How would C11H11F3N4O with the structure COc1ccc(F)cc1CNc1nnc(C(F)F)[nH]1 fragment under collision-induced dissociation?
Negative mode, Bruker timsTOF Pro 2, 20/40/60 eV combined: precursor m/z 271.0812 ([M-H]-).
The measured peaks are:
m/z 83.005 I 3 C3FN2-
m/z 112.020 I 2
m/z 124.033 I 14
m/z 132.025 I 95
m/z 145.032 I 4 C4H3F2N4-
m/z 179.064 I 5
m/z 239.055 I 21 C10H6F3N4-
m/z 251.074 I 84 C11H9F2N4O-
m/z 271.080 I 100 C11H10F3N4O-
CCS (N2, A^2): 176.7
